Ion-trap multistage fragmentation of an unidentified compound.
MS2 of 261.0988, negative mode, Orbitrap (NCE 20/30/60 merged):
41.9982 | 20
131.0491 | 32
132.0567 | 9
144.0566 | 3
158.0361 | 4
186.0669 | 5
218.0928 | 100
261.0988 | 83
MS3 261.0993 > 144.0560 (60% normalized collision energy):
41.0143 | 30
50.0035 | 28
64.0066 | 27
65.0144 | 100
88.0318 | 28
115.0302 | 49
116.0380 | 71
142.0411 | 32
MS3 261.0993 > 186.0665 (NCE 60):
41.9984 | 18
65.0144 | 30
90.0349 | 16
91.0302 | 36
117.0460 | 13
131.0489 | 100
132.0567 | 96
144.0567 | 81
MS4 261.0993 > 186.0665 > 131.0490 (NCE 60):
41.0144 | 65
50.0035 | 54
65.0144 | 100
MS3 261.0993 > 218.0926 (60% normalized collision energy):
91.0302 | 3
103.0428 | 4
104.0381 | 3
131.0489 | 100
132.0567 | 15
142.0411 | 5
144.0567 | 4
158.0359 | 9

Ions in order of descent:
C12H13N4O3- -(C4H7NO3)-> C8H6N3-
C12H13N4O3- -(C2H5NO2)-> C10H8N3O- -(C3H3O)-> C7H5N3-
C12H13N4O3- -(CHNO)-> C11H12N3O2-
{"adduct": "[M-H]-", "formula": "C12H14N4O3", "smiles": "O=C(N)c1n[nH]c2ccc(NC(=O)CCOC)cc12"}
